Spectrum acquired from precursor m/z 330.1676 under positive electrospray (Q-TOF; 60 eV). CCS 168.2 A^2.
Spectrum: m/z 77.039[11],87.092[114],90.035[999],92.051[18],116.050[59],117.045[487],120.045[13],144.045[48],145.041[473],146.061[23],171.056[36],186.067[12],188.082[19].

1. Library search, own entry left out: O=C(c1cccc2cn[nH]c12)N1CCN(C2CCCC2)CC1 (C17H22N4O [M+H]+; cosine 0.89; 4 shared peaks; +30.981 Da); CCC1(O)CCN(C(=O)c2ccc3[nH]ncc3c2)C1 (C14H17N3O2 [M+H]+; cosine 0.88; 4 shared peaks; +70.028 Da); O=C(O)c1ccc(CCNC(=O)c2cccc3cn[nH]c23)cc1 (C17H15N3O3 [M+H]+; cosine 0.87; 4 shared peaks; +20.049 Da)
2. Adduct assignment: [M+H]+
3. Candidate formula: C15H19N7O2
4. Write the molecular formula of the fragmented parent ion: C15H20N7O2+
5. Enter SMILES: O=C(NCC)N1CCN(C(=O)c2ccccc2-n2cnnn2)CC1
